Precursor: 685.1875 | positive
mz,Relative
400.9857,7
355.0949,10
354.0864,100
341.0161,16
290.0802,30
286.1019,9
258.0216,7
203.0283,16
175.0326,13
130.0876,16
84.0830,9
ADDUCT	[2M+Na]+
FORMULA	C16H17N3O3S
SMILES	C1N(C(=O)Cc2csc(-c3cccnc3)n2)CCC1(C)C(=O)O
NAME	3-methyl-1-{2-[2-(pyridin-3-yl)-1,3-thiazol-4-yl]acetyl}pyrrolidine-3-carboxylic acid
INSTRUMENT	Bruker timsTOF Pro 2
COLLISION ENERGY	60 eV
CCS	237.3
